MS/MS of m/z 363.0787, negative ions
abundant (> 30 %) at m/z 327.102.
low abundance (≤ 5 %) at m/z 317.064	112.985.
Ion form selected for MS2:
[M+Cl]-
Assigned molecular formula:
C17H17ClN4O
SMILES:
O=C(c1cc2cc(Cl)ccc2[nH]1)N1CCCCC1c1ncc[nH]1
Compound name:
5-chloro-2-[2-(1H-imidazol-2-yl)piperidine-1-carbonyl]-1H-indole
Instrument:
Orbitrap ID-X
Which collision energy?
15% (normalized)
